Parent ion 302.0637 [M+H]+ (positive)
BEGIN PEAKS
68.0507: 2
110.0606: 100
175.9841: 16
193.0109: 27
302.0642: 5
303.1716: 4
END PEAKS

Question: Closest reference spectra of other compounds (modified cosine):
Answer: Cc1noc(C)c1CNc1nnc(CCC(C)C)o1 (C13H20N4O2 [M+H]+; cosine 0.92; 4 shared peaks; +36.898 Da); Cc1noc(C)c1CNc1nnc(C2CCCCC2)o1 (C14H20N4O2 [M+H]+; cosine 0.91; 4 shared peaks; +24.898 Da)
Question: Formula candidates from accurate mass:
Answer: C11H13ClFN5S (0.0 ppm), C19H11NOS (+1.0 ppm), C9H20NO4PS2 (-2.4 ppm), C11H15N3O3S2 (+3.1 ppm); 49 CHNOPSFCl formulas within 10 ppm
Question: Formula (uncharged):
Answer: C11H15N3O3S2
Question: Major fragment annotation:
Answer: 193.0109 C5H9N2O2S2+; 175.9841 C5H6NO2S2+; 110.0606 C6H8NO+
Question: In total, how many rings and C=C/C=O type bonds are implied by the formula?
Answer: 6
Question: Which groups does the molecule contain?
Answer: secondary amine, sulfonamide, thiophene
Question: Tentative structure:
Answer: Cc1noc(C)c1CNCc1ccsc1S(N)(=O)=O
Question: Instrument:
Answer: Bruker timsTOF Pro 2
Question: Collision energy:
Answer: 20 eV
Question: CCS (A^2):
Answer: 166.2
